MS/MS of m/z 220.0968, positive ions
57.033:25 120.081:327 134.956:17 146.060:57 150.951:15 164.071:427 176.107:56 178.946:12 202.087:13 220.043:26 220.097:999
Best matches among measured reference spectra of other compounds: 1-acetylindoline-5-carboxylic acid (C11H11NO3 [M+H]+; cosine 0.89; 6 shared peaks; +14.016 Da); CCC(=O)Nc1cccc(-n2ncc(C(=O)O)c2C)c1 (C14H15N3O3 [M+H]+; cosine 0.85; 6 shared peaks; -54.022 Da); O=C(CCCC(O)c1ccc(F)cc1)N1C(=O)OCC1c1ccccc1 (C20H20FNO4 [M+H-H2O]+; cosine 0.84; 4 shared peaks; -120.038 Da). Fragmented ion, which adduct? [M+H]+. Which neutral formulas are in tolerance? C12H13NO3 (-0.1 ppm), C10H15F2NS (+0.9 ppm), C7H14ClN5O (+3.8 ppm), C6H14N5O2P (+4.6 ppm). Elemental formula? C12H13NO3. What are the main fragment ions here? 176.107 C11H14NO+, 164.071 C9H10NO2+, 146.060 C9H8NO+, 120.081 C8H10N+. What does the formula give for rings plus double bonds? 7. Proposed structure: CCC(=O)N1CCc2cc(C(=O)O)ccc21. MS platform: Orbitrap ID-X. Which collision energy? NCE 20%.
